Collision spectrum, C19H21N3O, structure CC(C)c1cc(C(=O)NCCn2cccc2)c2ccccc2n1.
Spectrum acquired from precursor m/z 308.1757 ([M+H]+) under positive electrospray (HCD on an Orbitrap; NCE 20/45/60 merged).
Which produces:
93.057 2
128.050 4
144.081 2
155.073 5
170.097 19
171.104 24
185.120 3
186.128 4
198.091 4
199.087 2
200.095 2
213.139 10
227.118 5
241.134 6
308.176 100
